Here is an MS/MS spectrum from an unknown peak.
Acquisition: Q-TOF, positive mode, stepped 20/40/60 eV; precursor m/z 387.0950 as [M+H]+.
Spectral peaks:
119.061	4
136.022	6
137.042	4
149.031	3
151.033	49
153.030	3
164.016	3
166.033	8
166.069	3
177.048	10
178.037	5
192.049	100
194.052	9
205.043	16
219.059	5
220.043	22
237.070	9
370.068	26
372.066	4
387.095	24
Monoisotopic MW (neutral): 386.0871. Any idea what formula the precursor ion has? C18H19N4O2S2+. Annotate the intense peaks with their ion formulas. 370.068 C18H16N3O2S2+, 220.043 C11H10NO2S+, 205.043 C10H9N2OS+, 192.049 C10H10NOS+, 151.033 C7H7N2S+. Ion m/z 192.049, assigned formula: C10H10NOS+. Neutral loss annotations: H3N (ammonia) to 370.068. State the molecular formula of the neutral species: C18H18N4O2S2. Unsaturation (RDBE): 12. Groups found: amide, thioether, benzene ring, thiophene, imidazole. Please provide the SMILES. CC(Sc1nc2ccccc2[nH]1)C(=O)Nc1sc2c(c1C(N)=O)CCC2.
